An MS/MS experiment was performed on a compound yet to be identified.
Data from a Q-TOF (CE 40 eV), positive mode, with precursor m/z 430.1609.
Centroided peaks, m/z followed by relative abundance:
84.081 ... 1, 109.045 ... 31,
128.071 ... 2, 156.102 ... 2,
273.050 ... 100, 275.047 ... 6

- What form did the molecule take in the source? [M+H]+
- Molecular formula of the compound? C22H24FN3O3S
- Name: ethyl 1-{1-[(4-fluorophenyl)methyl]-3-methyl-1H-thieno[2,3-c]pyrazole-5-carbonyl}piperidine-3-carboxylate
- Annotated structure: CCOC(=O)C1CCCN(C(=O)c2cc3c(C)nn(Cc4ccc(F)cc4)c3s2)C1
